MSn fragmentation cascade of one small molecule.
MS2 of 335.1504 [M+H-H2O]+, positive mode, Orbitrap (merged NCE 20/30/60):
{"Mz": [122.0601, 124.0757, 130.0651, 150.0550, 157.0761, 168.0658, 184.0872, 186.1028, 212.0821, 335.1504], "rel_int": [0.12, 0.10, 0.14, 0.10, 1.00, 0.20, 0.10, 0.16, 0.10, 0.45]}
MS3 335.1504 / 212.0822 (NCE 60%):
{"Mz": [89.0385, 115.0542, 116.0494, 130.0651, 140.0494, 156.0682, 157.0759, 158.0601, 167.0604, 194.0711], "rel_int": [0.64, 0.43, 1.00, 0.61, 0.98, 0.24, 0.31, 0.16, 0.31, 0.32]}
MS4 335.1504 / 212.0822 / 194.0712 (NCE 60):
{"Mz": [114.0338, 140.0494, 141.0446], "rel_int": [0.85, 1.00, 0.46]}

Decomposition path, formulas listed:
C19H19N4O2+, minus C7H9NO gives C12H10N3O+, minus H2O gives C12H8N3+
formula: C19H20N4O3
smiles: O=C(NCC(O)c1ccc(-n2cccn2)cc1)c1noc2c1CCCC2
